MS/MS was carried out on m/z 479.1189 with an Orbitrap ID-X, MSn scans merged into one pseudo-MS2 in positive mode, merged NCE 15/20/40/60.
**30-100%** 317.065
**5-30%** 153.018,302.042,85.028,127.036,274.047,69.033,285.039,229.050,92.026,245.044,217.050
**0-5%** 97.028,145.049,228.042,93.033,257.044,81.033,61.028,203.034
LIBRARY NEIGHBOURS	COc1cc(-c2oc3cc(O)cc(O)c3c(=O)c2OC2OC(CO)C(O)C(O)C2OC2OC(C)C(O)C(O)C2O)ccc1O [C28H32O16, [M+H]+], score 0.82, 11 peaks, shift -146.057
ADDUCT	[M+H]+
FORMULA	C22H22O12
DIAGNOSTIC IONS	153.018 = flavonoid A-ring RDA ion (1,3A+)
NP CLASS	Shikimates and Phenylpropanoids; Flavonoids
NAME	isorhamnetin-3-O-glucoside
SMILES	COc1cc(-c2oc3cc(O)cc(O)c3c(=O)c2OC2OC(CO)C(O)C(O)C2O)ccc1O
